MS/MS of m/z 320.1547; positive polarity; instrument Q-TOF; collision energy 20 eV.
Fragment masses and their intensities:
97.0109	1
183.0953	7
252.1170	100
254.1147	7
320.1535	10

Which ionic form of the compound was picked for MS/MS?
[M+H]+
Suggest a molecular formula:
C15H21N5OS
Best-matching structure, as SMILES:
O=C(NCCn1ccnc1)N1CCN(Cc2ccsc2)CC1
